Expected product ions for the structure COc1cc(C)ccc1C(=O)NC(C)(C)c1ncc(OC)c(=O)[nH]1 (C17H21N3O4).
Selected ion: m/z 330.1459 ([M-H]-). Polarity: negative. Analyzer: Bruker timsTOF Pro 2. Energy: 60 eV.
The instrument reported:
small (≤ 5 %): 107.025 [C5H3N2O-], 158.061, 178.026, 198.068, 213.067 | medium (5–30 %): 108.021, 111.020 [C4H3N2O2-], 123.044, 135.020, 136.016, 150.044 [C7H6N2O2-], 151.039, 151.052 [C7H7N2O2-], 268.074, 300.100 [C15H14N3O4-] | large (> 30 %): 122.049 [C6H6N2O-]
CCS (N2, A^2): 181.7
